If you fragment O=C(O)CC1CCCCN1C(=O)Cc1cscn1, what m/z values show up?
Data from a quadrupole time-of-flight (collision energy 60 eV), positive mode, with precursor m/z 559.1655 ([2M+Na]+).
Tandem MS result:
148.0731=25 [C7H11NNaO+]
165.9942=100
166.9930=8
172.1205=5
